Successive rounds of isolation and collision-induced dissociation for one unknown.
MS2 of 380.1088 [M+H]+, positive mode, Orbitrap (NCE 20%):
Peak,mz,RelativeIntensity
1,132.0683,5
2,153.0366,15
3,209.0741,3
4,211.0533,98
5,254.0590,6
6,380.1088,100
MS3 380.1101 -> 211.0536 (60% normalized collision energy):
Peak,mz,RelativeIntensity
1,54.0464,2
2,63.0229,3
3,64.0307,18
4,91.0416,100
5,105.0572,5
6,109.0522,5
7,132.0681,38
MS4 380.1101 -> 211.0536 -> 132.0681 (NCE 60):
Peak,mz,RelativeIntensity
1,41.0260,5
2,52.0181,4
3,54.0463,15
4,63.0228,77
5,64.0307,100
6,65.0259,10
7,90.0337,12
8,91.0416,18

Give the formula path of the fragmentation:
C17H22N3O3S2+ -(C8H11NOS)-> C9H11N2O2S+ -(CH3O2S)-> C8H8N2+
1. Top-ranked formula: C17H21N3O3S2
2. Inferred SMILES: CCCc1cc(C(=O)NN=C(C)c2ccc(NS(C)(=O)=O)cc2)cs1
3. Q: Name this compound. N-(4-{N-[(5-propyl-3-thienyl)carbonyl]ethanehydrazonoyl}phenyl)methanesulfonamide
